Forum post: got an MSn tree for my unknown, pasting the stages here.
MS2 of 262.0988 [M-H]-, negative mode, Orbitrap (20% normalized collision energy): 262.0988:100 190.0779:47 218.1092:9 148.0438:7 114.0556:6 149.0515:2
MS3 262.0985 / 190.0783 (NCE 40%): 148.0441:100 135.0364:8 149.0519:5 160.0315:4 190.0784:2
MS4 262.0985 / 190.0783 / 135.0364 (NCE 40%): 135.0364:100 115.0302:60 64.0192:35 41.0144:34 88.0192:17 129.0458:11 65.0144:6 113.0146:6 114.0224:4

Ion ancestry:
C13H13FN3O2-, minus C3H4O2 gives C10H9FN3-, minus C3H5N gives C7H4FN2-
1. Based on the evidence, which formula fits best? C13H14FN3O2
2. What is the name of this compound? (2R)-1-[(4-fluoro-1H-1,3-benzodiazol-2-yl)methyl]pyrrolidine-2-carboxylic acid
3. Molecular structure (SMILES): O=C(O)C1CCCN1Cc1nc2c(F)cccc2[nH]1
